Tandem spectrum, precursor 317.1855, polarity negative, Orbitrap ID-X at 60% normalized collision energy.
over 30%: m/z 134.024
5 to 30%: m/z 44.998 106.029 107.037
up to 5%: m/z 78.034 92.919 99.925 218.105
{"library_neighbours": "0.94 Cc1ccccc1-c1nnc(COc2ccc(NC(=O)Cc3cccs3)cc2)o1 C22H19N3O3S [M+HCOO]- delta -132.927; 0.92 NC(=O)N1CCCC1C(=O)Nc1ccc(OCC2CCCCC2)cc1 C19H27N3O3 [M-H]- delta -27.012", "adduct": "[M-H]-", "formula": "C18H26N2O3", "name": "1-butanoyl-N-(4-ethoxyphenyl)piperidine-4-carboxamide", "smiles": "CCCC(=O)N1CCC(C(=O)Nc2ccc(OCC)cc2)CC1"}
